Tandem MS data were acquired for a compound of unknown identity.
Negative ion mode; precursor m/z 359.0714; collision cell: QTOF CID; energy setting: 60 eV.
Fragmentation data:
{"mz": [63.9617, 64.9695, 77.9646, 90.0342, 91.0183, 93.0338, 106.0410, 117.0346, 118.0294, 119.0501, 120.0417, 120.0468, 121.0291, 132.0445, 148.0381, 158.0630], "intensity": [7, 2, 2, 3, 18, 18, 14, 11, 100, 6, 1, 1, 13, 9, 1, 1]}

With [M-H]- as the ion type, we get M = 359.0714 + 1.0073 = 360.0787.
formula_candidates=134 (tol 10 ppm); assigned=C17H16N2O5S; error=+1.9 ppm; rdbe=11
Sub-formulas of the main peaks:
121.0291 C7H5O2-, loss of C10H10N2O3S
118.0294 C7H4NO-, loss of C10H11NO4S
106.0410 C7H6O-, loss of C10H9N2O4S
93.0338 C6H5O-, loss of C11H10N2O4S
91.0183 C6H3O-, loss of C11H12N2O4S
Formula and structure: C17H16N2O5S; CC(NS(=O)(=O)Cc1noc2ccccc12)c1ccc2c(c1)OCO2
